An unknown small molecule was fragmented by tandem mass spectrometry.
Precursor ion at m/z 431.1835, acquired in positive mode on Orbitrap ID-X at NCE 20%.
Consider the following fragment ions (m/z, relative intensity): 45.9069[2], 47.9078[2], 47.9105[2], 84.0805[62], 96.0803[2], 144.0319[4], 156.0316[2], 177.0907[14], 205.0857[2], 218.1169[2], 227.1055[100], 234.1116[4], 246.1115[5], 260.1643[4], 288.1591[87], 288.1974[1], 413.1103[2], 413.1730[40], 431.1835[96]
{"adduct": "[M+H]+", "neutral_mass": "430.1772", "fragments": "413.1730 C22H26ClN4O2+, 288.1591 C17H22NO3+, 260.1643 C16H22NO2+, 246.1115 C14H16NO3+, 227.1055 C10H16ClN4+, 177.0907 C11H13O2+, 144.0319 C5H7ClN3+, 84.0805 C5H10N+", "neutral_losses": "H2O (water) to 413.1730", "formula": "C22H27ClN4O3", "groups": "amide; benzene ring; piperidine; pyrimidine; aryl chloride", "smiles": "O(CC(=O)N1CCC(N(C)c2ncc(Cl)cn2)CC1)c1cccc2c1OC(C)(C)C2"}
